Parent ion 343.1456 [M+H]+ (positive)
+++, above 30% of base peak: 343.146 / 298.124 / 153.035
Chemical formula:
C19H19FN2O3
Determine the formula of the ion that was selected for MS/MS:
C19H20FN2O3+
Key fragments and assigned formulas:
298.124 C18H17FNO2+; 153.035 C8H6FO2+
What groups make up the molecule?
amide; methoxy; benzene ring; pyrrolidine; aryl fluoride
Annotated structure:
COc1ccc(F)cc1C(=O)N1CCC(C(N)=O)(c2ccccc2)C1
Which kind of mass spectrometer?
Bruker timsTOF Pro 2
Which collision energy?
20 eV
Collision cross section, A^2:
177.8
